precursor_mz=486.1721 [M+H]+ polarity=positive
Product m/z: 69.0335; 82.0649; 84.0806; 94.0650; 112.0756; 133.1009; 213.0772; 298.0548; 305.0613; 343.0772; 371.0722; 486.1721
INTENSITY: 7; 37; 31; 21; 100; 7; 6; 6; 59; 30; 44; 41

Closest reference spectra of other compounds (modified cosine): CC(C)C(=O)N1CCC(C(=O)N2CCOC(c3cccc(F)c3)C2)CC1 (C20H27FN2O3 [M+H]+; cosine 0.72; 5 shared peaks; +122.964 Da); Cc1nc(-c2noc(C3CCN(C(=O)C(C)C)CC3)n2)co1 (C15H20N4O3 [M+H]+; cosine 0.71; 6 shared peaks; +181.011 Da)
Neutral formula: C24H25ClFN5O3
Assign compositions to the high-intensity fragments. 112.0756 C6H10NO+; 94.0650 C6H8N+; 84.0806 C5H10N+; 82.0649 C5H8N+; 69.0335 C4H5O+
What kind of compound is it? Benzodiazines
Which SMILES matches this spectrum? CN(C)CC=CC(=O)Nc1cc2c(Nc3ccc(F)c(Cl)c3)ncnc2cc1OC1CCOC1
Compound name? Afatinib
Instrument: Orbitrap ID-X
Collision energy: stepped or merged NCE 20/45/60
